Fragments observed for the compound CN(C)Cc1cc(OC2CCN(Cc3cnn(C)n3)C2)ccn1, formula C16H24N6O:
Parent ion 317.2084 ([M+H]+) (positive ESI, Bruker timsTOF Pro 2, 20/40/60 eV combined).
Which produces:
{"peak_mz": [69.0448, 96.0560, 153.1027, 165.1140, 317.2085], "RelativeIntensity": [8, 100, 12, 86, 13]}
CCS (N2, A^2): 180.1
